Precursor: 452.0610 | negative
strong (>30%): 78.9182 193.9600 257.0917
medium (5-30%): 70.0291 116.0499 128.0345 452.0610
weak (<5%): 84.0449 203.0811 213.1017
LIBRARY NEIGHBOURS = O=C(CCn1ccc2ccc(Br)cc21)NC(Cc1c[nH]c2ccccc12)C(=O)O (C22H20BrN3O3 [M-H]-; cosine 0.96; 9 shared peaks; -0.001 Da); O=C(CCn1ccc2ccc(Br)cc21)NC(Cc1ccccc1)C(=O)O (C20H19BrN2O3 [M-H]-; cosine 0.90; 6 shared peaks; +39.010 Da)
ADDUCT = [M-H]-
FORMULA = C22H20BrN3O3
SMILES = O=C(CCn1ccc2c(Br)cccc21)NC(Cc1c[nH]c2ccccc12)C(=O)O
INSTRUMENT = Orbitrap ID-X
COLLISION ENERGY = stepped or merged NCE 15/20/60
